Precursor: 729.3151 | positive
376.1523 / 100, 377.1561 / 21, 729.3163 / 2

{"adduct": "[2M+Na]+", "formula": "C21H23NO4", "fragments": "376.1523 C21H23NNaO4+", "instrument": "Bruker timsTOF Pro 2", "collision_energy": "20 eV", "ccs": "274.9"}
